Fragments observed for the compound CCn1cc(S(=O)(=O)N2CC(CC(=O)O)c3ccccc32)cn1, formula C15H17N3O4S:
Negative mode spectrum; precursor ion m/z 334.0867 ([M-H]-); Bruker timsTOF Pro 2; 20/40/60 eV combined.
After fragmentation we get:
334.087: 94 C15H16N3O4S-, 290.098: 100 C14H16N3O2S-, 159.024: 57 C5H7N2O2S-, 130.066: 10 C9H8N-, 116.051: 3 C8H6N-, 95.062: 55 C5H7N2-, 67.030: 3 C3H3N2-
CCS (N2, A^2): 168.7
